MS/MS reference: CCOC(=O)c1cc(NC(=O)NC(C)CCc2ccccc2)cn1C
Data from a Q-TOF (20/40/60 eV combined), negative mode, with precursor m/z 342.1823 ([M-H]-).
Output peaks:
mid	79.030	94.054	123.020	123.023	138.043	342.186
high	152.060	167.083
Ion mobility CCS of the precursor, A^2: 196.7
